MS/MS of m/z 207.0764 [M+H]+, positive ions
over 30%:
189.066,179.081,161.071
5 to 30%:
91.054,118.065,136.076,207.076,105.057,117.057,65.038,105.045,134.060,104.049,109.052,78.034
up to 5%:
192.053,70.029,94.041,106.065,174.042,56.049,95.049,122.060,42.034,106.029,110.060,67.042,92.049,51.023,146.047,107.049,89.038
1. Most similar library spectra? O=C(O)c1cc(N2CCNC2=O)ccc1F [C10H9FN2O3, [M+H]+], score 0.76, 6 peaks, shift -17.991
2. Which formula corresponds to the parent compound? C10H10N2O3
3. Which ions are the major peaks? 189.066 C10H9N2O2+, 179.081 C9H11N2O2+, 161.071 C9H9N2O+
4. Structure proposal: O=C(O)c1cccc(N2CCNC2=O)c1
5. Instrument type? Orbitrap ID-X, MSn scans merged into one pseudo-MS2
6. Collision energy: stepped or merged NCE 20/30/40/45/60
